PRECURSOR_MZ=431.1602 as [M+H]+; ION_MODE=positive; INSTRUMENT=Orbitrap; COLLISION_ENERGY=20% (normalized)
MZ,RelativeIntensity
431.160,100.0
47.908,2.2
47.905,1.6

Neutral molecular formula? C25H22N2O5
